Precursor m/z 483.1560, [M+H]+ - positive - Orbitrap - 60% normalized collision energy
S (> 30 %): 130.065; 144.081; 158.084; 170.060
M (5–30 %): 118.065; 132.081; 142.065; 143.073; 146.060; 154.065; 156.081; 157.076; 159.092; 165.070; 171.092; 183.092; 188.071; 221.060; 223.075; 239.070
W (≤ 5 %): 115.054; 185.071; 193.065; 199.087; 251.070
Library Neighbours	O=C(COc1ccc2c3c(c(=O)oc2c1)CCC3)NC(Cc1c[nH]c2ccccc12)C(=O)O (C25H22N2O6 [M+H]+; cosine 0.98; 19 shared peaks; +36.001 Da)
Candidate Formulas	C23H25F3N2O4S (0.0 ppm), C28H22N2O6 (+1.9 ppm), C20H24ClF5N4O2 (-4.3 ppm), C28H23ClN4O2 (-4.6 ppm), C19H25ClFN8O2P (-4.9 ppm); 193 CHNOPSFCl formulas within 5 ppm
Formula	C28H22N2O6
Rdbe	19
Smiles	O=C(COc1ccc2c(-c3ccccc3)cc(=O)oc2c1)NC(Cc1c[nH]c2ccccc12)C(=O)O
